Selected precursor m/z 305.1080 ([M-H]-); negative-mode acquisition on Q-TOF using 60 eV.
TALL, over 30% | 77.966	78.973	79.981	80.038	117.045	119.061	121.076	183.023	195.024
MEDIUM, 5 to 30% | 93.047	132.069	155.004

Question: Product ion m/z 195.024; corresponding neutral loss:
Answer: C6H10N2
Question: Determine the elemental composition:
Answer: C14H18N4O2S
Question: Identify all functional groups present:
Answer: aniline nitrogen; sulfonamide; benzene ring; piperidine; pyrazole
Question: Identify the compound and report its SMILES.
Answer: [nH]1nccc1C1CCCN(c2ccc(S(N)(=O)=O)cc2)C1
